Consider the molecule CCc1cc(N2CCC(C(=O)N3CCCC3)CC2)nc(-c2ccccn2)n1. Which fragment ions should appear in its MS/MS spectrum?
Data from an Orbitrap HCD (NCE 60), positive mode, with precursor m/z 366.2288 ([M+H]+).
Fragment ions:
mz,Abund (%),annotation
55.054,7,C4H7+
72.081,10,C4H10N+
98.060,11,C5H8NO+
105.045,5,C6H5N2+
166.123,19,C10H16NO+
172.087,6,C10H10N3+
184.087,11,C11H10N3+
185.095,8,C11H11N3+
186.103,4,C11H12N3+
213.113,100,C12H13N4+
214.121,4,C12H14N4+
225.114,4,C13H13N4+
239.129,16,C14H15N4+
251.129,3,C15H15N4+
253.145,3,C15H17N4+
265.145,4,C16H17N4+
266.153,8,
267.160,47,C16H19N4+
295.155,30,C17H19N4O+
366.228,7,C21H28N5O+
